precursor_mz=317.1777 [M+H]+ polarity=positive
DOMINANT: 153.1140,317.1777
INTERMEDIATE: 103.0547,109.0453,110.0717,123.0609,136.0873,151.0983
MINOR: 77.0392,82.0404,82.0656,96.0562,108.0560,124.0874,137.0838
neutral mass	316.1699
candidate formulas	C17H21FN4O (+1.5 ppm), C13H26F2O6 (+2.1 ppm), C15H26FN2O2P (-3.7 ppm), C17H24N4S (-5.5 ppm), C11H26ClFN4O3 (+8.5 ppm); 25 CHNOPSFCl formulas within 10 ppm
formula	C17H21FN4O
fragments	153.1140 C7H13N4+, 151.0983 C7H11N4+, 123.0609 C8H8F+
rdbe	9
smiles	CC(CC(=O)N1CCC(c2nnc[nH]2)CC1)c1ccccc1F
instrument	Bruker timsTOF Pro 2
collision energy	20/40/60 eV combined
ccs	173.8
